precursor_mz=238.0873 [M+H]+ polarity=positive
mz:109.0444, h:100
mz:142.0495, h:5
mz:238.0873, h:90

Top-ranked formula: C12H12FNO3
Compound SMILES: O=C(O)C1CC(=O)N(Cc2cccc(F)c2)C1
MS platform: Orbitrap ID-X
CE: NCE 15
